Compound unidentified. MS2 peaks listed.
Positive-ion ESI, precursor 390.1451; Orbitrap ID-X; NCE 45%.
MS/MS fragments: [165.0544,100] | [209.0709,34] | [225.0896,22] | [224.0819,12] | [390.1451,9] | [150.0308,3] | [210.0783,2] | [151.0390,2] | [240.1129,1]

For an [M+H]+ ion, the uncharged species has mass 390.1451 - 1.0073 = 389.1378 Da.
How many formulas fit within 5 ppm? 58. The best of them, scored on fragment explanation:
C22H19N3O4 +0.7 ppm, 100%
C12H17F2N9O4 +1.7 ppm, 100%
C19H20FN3O5 -2.2 ppm, 100%
C17H20ClN7O2 +2.9 ppm, 100%
Fragment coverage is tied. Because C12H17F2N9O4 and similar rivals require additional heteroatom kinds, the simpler C22H19N3O4 is chosen (+0.7 ppm; RDBE 15).
Interpretation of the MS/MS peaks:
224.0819 C13H10N3O+, loss of C9H10O3
209.0709 C13H9N2O+, loss of C9H11NO3
165.0544 C9H9O3+, loss of C13H11N3O
Fragmentation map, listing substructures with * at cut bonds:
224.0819 *NCc1ccc(-c2nc3ncccc3o2)cc1
209.0709 *Cc1ccc(-c2nc3ncccc3o2)cc1
165.0544 *C(=O)c1c(OC)cccc1OC
Compound: 2,6-dimethoxy-N-(4-[1,3]oxazolo[4,5-b]pyridin-2-ylbenzyl)benzamide. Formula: C22H19N3O4. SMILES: COc1cccc(OC)c1C(=O)NCc1ccc(-c2nc3ncccc3o2)cc1.
